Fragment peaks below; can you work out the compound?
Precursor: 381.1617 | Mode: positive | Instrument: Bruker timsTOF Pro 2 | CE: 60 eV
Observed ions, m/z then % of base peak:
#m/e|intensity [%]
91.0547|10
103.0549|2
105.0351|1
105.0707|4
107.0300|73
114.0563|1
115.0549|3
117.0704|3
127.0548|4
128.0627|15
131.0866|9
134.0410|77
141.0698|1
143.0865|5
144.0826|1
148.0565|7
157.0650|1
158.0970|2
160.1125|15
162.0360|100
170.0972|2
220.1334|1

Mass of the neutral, [M+H]+ basis: 381.1617 - 1.0073 = 380.1544 Da
Accurate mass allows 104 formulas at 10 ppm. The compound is C22H21FN2O3 (+2.1 ppm, 13 rings plus double bonds).
Going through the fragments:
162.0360 C9H5FNO+, loss of C13H17NO2
160.1125 C11H14N+, loss of C11H8FNO3
134.0410 C8H5FN+, loss of C14H17NO3
127.0548 C10H7+, loss of C12H15FN2O3
117.0704 C9H9+, loss of C13H13FN2O3
91.0547 C7H7+, loss of C15H15FN2O3
Fragment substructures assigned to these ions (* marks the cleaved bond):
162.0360 *C(=O)c1cc2c(F)cccc2[nH]1
160.1125 *N1CCC(*)(c2ccccc2)CC1
134.0410 *c1cc2c(F)cccc2[nH]1
The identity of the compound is COC(=O)C1(c2ccccc2)CCN(C(=O)c2cc3c(F)cccc3[nH]2)CC1, formula C22H21FN2O3.
